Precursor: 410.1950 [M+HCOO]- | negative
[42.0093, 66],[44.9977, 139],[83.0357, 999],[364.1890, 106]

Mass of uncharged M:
365.1964
Which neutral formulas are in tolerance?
C19H23N7O (+1.1 ppm), C16H24FN7O2 (-2.1 ppm), C11H27N9O3S (+2.8 ppm); 22 CHNOPSFCl formulas within 5 ppm
Which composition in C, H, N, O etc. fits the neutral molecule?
C19H23N7O
The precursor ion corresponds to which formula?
C20H24N7O3-
Main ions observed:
364.1890 C19H22N7O-, 83.0357 C2H3N4-
What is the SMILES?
c1ccccc1CC(C(=O)NCc1cccc(N(C)C)n1)n1nnnc1C
MS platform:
Orbitrap ID-X
Energy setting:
merged NCE 15/20/60
